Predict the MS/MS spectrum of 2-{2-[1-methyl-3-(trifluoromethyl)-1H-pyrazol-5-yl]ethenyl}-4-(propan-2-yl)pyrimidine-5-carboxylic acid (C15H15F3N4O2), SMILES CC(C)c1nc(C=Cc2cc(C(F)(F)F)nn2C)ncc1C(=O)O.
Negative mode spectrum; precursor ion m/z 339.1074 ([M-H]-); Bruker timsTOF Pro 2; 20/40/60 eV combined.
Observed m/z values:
(135.0174 0.09)(C4H2F3N2-)  (149.0328 0.09)(C5H4F3N2-)  (155.0427 0.03)(C7H5F2N2-)  (173.0327 0.02)(C7H4F3N2-)  (175.0481 0.03)(C7H6F3N2-)  (253.0704 0.15)(C11H8F3N4-)  (267.0862 1.00)(C12H10F3N4-)  (280.0936 0.03)  (295.1178 0.98)(C14H14F3N4-)  (339.1062 0.03)(C15H14F3N4O2-)
Ion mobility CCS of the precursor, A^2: 198.7
